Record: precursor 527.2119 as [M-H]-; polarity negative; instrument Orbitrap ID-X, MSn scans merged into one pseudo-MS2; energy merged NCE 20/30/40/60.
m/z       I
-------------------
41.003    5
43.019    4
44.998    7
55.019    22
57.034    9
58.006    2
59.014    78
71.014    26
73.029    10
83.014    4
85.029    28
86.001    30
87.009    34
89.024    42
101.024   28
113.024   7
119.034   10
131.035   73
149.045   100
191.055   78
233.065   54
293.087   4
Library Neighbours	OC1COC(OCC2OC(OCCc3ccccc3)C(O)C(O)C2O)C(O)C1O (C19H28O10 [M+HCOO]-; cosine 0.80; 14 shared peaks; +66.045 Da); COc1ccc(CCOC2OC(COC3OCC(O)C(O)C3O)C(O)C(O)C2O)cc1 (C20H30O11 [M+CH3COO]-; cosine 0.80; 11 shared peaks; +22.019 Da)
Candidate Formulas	C16H34F5N8O2PS (+1.6 ppm), C25H36O12 (-2.8 ppm), C20H33N8O7P (-3.4 ppm), C18H29F5N10OS (+4.7 ppm), C27H42Cl2N2S2 (+4.8 ppm); 192 CHNOPSFCl formulas within 5 ppm
Formula	C25H36O12
Precursor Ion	C25H35O12-
Fragments	233.065 C9H13O7-, 191.055 C7H11O6-, 149.045 C5H9O5-, 131.035 C5H7O4-, 59.014 C2H3O2-
Smiles	C1(OC(CCO)CCC=CC#CC#CC=CCO)OC(CO)C(O)C(O)C1OC1OCC(O)C(O)C1O
Name	Coreoside b
